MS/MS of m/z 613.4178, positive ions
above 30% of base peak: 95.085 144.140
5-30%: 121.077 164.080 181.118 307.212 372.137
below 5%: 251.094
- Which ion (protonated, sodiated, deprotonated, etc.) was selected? [2M+H]+
- What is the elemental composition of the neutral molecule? C16H26N4O2
- Can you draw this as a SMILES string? COCC1CCC(NC(=O)NC2CCc3cn[nH]c3C2)CC1
- Instrument: Bruker timsTOF Pro 2
- CE: 60 eV
- Collision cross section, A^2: 254.4
